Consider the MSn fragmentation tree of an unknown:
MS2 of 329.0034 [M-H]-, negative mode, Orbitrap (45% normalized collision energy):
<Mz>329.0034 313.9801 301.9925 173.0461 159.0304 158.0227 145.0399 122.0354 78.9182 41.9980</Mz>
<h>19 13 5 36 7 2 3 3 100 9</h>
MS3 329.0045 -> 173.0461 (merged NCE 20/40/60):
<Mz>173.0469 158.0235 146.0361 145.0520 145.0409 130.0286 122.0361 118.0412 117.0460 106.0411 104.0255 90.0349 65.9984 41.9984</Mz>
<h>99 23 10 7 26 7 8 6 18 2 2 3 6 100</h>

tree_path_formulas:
C14H10BrN4O- -(C6H5Br)-> C8H5N4O-
Q: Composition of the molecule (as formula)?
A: C14H11BrN4O
Q: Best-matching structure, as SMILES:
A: Cc1cc2ncc(NC(=O)c3cccc(Br)c3)cn2n1
